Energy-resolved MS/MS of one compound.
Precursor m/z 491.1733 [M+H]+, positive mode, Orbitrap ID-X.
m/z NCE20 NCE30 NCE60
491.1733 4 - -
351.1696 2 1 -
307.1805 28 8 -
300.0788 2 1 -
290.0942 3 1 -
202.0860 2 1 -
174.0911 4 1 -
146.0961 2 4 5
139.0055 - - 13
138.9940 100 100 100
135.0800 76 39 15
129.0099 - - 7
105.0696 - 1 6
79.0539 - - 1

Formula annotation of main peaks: 307.1805 C20H23N2O+, 138.9940 C7H4ClO+, 135.0800 C9H11O+
Best-fit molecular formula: C28H27ClN2O4
Proposed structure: CCc1ccc(N2C(=O)CC(N(CCc3ccc(OC)cc3)C(=O)c3ccc(Cl)cc3)C2=O)cc1
